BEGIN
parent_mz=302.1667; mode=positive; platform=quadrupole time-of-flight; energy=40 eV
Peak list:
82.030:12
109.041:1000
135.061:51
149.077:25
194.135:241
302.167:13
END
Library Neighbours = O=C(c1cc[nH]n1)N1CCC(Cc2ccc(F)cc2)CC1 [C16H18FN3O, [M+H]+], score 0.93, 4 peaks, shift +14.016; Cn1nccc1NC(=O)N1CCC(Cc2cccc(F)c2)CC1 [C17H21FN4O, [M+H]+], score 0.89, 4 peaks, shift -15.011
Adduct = [M+H]+
Candidate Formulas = C17H20FN3O (+1.3 ppm), C14H21F2N3O2 (-2.5 ppm), C9H19N9O3 (-5.5 ppm), C12H23N5O2S (+7.2 ppm), C11H25ClFN3O3 (+8.6 ppm); 21 CHNOPSFCl formulas within 10 ppm
Formula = C17H20FN3O
Fragments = 194.135 C12H17FN+; 135.061 C9H8F+; 109.041 C5H5N2O+
Smiles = Cc1[nH]ncc1C(=O)N1CCC(Cc2ccc(F)cc2)CC1
